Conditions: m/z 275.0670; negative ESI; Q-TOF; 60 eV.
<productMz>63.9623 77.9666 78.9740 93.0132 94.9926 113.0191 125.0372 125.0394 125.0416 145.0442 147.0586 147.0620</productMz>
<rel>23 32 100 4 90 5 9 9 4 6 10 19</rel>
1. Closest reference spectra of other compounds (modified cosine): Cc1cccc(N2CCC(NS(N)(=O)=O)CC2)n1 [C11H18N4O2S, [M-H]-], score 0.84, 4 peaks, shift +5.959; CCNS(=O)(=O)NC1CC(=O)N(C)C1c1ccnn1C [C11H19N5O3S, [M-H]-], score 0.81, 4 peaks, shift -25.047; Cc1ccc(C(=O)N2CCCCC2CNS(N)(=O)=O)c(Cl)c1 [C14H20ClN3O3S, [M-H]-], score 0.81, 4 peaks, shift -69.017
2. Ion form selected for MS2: [M-H]-
3. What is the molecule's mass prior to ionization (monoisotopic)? 276.0744
4. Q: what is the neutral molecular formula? C11H14F2N2O2S
5. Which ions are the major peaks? 147.0620 C10H8F-; 94.9926 H3N2O2S-; 78.9740 HNO2S-; 77.9666 NO2S-; 63.9623 O2S-
6. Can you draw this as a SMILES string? NS(=O)(=O)N1CCCC(c2cc(F)ccc2F)C1
7. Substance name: 3-(2,5-difluorophenyl)piperidine-1-sulfonamide
